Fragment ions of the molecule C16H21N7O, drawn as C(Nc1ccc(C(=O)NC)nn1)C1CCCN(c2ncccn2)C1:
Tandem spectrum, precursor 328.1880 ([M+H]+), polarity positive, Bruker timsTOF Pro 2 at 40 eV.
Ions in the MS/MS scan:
mz,intensity
81.0707,2
95.0606,3
96.0560,6
108.0562,18
122.0719,100
134.0717,6
148.0879,10
162.1028,5
165.0774,8
174.1032,42
176.1190,32
328.1882,13
CCS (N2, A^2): 177.4
